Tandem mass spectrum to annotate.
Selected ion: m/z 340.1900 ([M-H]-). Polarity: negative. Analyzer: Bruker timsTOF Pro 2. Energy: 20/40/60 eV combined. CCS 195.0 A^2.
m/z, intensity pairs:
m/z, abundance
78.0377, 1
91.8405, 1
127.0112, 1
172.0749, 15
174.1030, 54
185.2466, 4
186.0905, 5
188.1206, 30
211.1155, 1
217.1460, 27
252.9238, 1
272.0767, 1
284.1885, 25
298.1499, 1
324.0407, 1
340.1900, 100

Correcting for [M-H]-, the parent compound comes out at 340.1900 + 1.0073 = 341.1973 Da.
The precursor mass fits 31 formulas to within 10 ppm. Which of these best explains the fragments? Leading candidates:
C14H24FN7O2 -0.8 ppm, 94%
C17H23N7O +2.5 ppm, 92%
C14H27N7OS -7.3 ppm, 94%
Rather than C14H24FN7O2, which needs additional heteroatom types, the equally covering C17H23N7O is selected (+2.5 ppm, RDBE 10).
Can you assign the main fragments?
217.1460 C12H17N4-, loss of C5H5N3O
188.1206 C11H14N3-, loss of C6H8N4O
174.1030 C10H12N3-, loss of C7H10N4O
Explained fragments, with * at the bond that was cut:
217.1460 *N1CC(c2nc(C3CC3)n[nH]2)C(C2CC2)C1
174.1030 *C(c1nc(C2CC2)n[nH]1)C(*)C1CC1
Formula C17H23N7O - structure Cc1c(C(=O)N2CC(c3nc(C4CC4)n[nH]3)C(C3CC3)C2)nnn1C.
